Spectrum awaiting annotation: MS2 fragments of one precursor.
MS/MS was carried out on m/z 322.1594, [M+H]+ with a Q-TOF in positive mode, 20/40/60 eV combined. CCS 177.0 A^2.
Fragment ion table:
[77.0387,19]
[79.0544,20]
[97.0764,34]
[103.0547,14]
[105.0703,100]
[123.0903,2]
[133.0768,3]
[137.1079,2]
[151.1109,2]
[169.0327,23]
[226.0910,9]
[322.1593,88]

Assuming [M+H]+, subtracting the adduct gives 322.1594 - 1.0073 = 321.1521 Da for the neutral.
10 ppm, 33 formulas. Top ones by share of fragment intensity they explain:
C14H17F2N7 +2.4 ppm, 100%
C16H23N3O2S +3.2 ppm, 100%
C13H19N7O3 -8.8 ppm, 100%
NOTE: C16H23N3O2S and C14H17F2N7 tie on coverage -> reporting C16H23N3O2S (+3.2 ppm, RDBE 7)
Identify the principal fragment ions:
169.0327 C8H9O2S+, loss of C8H15N3
105.0703 C8H9+, loss of C8H15N3O2S
103.0547 C8H7+, loss of C8H17N3O2S
97.0764 C5H9N2+, loss of C11H15NO2S
77.0387 C6H5+, loss of C10H19N3O2S; phenyl
Fragment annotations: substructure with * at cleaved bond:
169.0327 *S(=O)(=O)c1ccc(C)c(C)c1
105.0703 *c1ccc(C)c(C)c1
103.0547 *c1ccc(C)c(C)c1
97.0764 *n1nc(C)cc1C
Output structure Cc1cc(C)n(C(C)CNS(=O)(=O)c2ccc(C)c(C)c2)n1, formula C16H23N3O2S.
